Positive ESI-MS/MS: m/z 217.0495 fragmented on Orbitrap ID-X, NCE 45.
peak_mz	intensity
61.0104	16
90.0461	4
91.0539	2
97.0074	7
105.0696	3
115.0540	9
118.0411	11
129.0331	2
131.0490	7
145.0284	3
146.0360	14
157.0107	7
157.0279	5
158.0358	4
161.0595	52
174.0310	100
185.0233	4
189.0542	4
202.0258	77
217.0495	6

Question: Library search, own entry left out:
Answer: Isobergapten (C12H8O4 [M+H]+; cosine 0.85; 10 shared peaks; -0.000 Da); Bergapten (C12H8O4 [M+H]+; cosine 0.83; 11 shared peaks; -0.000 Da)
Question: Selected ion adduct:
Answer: [M+H]+
Question: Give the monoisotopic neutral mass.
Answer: 216.0423
Question: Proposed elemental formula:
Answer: C12H8O4
Question: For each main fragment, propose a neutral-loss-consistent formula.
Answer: 202.0258 C11H6O4+, 189.0542 C11H9O3+, 185.0233 C11H5O3+, 174.0310 C10H6O3+, 157.0279 C10H5O2+
Question: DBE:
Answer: 9
Question: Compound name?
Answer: methoxsalen
Question: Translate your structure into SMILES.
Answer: c1(=O)ccc2cc3ccoc3c(OC)c2o1
